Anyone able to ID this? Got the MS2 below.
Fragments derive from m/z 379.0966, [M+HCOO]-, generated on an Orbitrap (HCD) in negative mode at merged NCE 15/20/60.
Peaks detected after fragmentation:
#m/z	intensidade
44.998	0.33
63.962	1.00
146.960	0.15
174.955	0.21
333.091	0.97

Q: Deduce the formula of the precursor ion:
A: C17H19N2O6S-
Q: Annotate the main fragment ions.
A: 333.091 C16H17N2O4S-; 63.962 O2S-
Q: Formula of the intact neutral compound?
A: C16H18N2O4S
Q: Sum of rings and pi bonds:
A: 9
Q: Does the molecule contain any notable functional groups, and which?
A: amide, aniline nitrogen, sulfonamide, benzene ring, furan
Q: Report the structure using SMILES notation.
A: C1CN(c2ccc(NC(=O)c3cc(C)oc3C)cc2)S(=O)(=O)C1
